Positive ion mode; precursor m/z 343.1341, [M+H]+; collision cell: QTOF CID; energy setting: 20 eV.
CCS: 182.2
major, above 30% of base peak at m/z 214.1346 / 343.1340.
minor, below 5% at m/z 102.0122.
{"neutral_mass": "342.1263", "candidate_formulas": "C14H27ClO5S (+0.1 ppm), C16H18N6OS (+1.6 ppm), C11H22N2O10 (-1.8 ppm); 72 CHNOPSFCl formulas within 10 ppm", "formula": "C16H18N6OS", "precursor_ion": "C16H19N6OS+", "fragments": "214.1346 C13H16N3+", "rdbe": "11", "groups": "amide; tertiary amine; aniline nitrogen; nitrile; benzene ring", "smiles": "N#Cc1ccc(N2CCCN(CC(=O)Nc3nncs3)CC2)cc1", "name": "2-[4-(4-cyanophenyl)-1,4-diazepan-1-yl]-N-(1,3,4-thiadiazol-2-yl)acetamide"}
